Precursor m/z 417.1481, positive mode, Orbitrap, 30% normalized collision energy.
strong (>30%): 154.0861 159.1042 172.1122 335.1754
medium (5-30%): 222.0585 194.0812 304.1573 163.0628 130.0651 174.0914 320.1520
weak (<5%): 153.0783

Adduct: [M+H]+
Formula: C21H24N2O5S
Smiles: c12ccccc1c(S(=O)(=O)CC(=O)Nc1ccc(OC)cc1OC)cn2CCC
